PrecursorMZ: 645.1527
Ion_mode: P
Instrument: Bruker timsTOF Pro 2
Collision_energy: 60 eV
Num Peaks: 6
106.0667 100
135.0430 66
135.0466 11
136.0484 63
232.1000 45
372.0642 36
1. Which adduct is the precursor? [2M+H]+
2. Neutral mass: 322.0720
3. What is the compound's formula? C15H15ClN2O4
4. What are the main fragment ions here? 106.0667 C7H8N+
5. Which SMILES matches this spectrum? Cc1noc(Cl)c1CCC(=O)NC(C(=O)O)c1ccccc1
6. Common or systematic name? (2S)-2-[3-(5-chloro-3-methyl-1,2-oxazol-4-yl)propanamido]-2-phenylacetic acid
